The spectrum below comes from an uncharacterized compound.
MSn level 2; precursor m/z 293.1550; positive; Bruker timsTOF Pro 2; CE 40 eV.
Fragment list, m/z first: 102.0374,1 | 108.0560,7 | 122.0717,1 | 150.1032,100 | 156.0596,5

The [M+H]+ assignment implies a neutral mass of 293.1550 - 1.0073 = 292.1477 Da.
We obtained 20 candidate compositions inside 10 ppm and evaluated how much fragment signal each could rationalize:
C10H21FN6OS -1.5 ppm, 100%
C13H20N6S +2.4 ppm, 100%
C12H24N2O4S +7.0 ppm, 100%
Fragments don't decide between C13H20N6S and C12H24N2O4S here. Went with C13H20N6S (+2.4 ppm, RDBE 7).
Subformula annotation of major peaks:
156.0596 C6H10N3S+, loss of C7H11N3
150.1032 C8H12N3+, loss of C5H9N3S
108.0560 C5H6N3+, loss of C8H15N3S
Explained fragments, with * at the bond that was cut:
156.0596 *CNc1nc(C(C)C)ns1
150.1032 *CCc1nnc2n1CCCC2
Assigned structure CC(C)c1nsc(NCCc2nnc3n2CCCC3)n1; molecular formula C13H20N6S.
